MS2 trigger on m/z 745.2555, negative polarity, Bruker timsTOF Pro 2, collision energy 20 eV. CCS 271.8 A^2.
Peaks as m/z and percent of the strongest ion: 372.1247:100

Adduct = [2M-H]-
Formula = C20H20FNO5
